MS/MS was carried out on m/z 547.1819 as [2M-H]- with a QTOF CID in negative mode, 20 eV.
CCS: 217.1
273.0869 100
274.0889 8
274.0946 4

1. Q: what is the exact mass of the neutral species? 274.0954
2. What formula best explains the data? C14H14N2O4
3. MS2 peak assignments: 273.0869 C14H13N2O4-
4. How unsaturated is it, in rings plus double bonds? 9
